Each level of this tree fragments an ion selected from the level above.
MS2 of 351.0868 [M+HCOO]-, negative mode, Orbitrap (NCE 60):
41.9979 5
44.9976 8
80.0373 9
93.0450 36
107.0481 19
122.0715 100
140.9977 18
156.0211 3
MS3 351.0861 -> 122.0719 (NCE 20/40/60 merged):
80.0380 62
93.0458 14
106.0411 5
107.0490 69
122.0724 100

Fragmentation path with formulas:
C15H16ClN4O4- -(C9H8ClNO4)-> C6H8N3-
- What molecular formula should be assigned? C14H15ClN4O2
- Any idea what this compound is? N-(5-CHLORO-2-METHOXYPHENYL)-1H,4H,5H,6H,7H-IMIDAZO[4,5-C]PYRIDINE-5-CARBOXAMIDE
- Elucidated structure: COc1ccc(Cl)cc1NC(=O)N1CCc2nc[nH]c2C1
